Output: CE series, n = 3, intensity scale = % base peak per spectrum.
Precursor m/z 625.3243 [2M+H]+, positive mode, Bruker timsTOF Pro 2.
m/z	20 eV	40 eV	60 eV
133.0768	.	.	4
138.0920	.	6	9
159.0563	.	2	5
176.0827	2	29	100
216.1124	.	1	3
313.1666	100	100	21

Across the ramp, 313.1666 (C17H21N4O2+) is the base peak at the low end and 176.0827 (C9H10N3O+) at the high end.
FRAGMENTS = 313.1666 C17H21N4O2+; 176.0827 C9H10N3O+
FORMULA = C17H20N4O2
SMILES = Cc1noc(C)c1C(C)(C)NC(=O)c1ccc2c(c1)ncn2C
